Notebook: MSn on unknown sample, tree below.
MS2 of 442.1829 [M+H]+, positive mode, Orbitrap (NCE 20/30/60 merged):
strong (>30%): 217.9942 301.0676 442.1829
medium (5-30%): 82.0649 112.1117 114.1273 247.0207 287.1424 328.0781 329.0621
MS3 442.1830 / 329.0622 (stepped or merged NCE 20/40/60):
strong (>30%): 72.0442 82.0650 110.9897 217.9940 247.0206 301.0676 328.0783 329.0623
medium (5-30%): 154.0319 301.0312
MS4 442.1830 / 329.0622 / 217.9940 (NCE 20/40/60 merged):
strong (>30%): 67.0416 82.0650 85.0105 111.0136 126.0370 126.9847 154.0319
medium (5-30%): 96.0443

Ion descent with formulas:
C20H32N3O4S2+, minus C7H15N gives C13H17N2O4S2+, minus C6H9NO gives C7H8NO3S2+
{"formula": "C20H31N3O4S2", "smiles": "CC1CCC(NC(=O)C2CCN(S(=O)(=O)c3cc(C(=O)N(C)C)cs3)CC2)CC1", "name": "1-{[4-(DIMETHYLCARBAMOYL)THIOPHEN-2-YL]SULFONYL}-N-(4-METHYLCYCLOHEXYL)PIPERIDINE-4-CARBOXAMIDE"}
